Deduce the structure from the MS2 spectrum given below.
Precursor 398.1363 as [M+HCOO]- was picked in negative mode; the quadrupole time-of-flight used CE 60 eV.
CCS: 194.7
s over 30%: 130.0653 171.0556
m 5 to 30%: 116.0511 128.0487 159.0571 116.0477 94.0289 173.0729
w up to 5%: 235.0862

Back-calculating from [M+HCOO]-, 398.1363 - 44.9982 yields a neutral mass of 353.1381 Da.
Accurate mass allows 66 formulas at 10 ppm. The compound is C19H19N3O4 (+1.5 ppm, 12 rings plus double bonds).
Top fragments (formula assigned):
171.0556 C10H7N2O-, loss of C10H13NO5
159.0571 C9H7N2O-, loss of C11H13NO5
130.0653 C9H8N-, loss of C11H12N2O6
116.0511 C8H6N-, loss of C12H14N2O6
94.0289 C5H4NO-, loss of C15H16N2O5
Cleavage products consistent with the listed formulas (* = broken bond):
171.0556 *Cn1cc(C(N)=O)c2ccccc21
159.0571 *n1cc(C(N)=O)c2ccccc21
130.0653 *Cn1cc(*)c2ccccc21
116.0511 *c1cn(*)c2ccccc12
Solution: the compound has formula C19H19N3O4 and SMILES NC(=O)c1cn(CC(=O)N2CCOCC2c2ccco2)c2ccccc12.
